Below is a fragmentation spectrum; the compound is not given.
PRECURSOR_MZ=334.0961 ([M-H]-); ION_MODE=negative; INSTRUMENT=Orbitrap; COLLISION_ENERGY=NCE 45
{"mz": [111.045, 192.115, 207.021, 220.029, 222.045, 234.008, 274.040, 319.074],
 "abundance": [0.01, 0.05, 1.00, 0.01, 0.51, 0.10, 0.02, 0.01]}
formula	C16H18ClN3O3
smiles	COc1ccc(Cl)cc1-c1cc(NC(=O)CC2CCOC2)n[nH]1
